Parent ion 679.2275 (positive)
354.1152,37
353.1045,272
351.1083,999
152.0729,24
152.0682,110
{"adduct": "[2M+Na]+", "neutral_mass": "328.1190", "formula": "C15H21ClN2O4", "smiles": "COc1cc(Cl)c(C)cc1NC(=O)CN(CC(=O)O)C(C)C", "instrument": "Bruker timsTOF Pro 2", "collision_energy": "40 eV", "ccs": "244.1"}
